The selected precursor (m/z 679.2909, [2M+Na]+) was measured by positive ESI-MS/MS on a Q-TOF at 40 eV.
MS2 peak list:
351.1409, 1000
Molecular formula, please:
C15H19F3N4O
Exercise: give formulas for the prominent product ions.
351.1409 C15H19F3N4NaO+
